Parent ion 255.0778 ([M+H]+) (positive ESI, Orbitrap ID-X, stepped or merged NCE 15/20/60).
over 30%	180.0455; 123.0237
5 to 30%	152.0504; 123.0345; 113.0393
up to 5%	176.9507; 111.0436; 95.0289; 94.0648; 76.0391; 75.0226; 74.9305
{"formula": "C11H11FN2O4", "precursor_ion": "C11H12FN2O4+", "fragments": "180.0455 C9H7FNO2+; 152.0504 C8H7FNO+; 123.0237 C7H4FO+; 94.0648 C6H8N+; 76.0391 C2H6NO2+", "neutral_losses": "C2H5NO2 (glycine) to 180.0455", "rdbe": "7", "smiles": "C(NC(=O)c1ccc(F)cc1)C(=O)NCC(=O)O"}
